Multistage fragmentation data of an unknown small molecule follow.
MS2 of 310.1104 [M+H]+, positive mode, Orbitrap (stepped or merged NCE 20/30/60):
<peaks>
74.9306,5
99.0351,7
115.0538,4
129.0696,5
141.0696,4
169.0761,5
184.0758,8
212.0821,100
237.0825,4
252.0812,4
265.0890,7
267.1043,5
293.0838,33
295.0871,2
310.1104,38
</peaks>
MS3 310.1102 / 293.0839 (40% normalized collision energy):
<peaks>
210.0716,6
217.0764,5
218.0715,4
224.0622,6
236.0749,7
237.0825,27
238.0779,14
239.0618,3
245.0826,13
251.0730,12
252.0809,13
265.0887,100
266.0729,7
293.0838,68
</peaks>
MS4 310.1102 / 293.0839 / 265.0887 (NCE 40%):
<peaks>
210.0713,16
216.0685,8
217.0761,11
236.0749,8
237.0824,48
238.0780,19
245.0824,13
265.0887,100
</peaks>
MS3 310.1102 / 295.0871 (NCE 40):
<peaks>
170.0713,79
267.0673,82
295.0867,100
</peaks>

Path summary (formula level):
C16H13FN5O+, minus H3N gives C16H10FN4O+, minus CO gives C15H10FN4+
C16H13FN5O+, minus CH3 gives C15H10FN5O+
Formula: C16H12FN5O
Smiles: CC1(c2ncncc2F)NC(=O)c2cc(-c3cn[nH]c3)ccc21
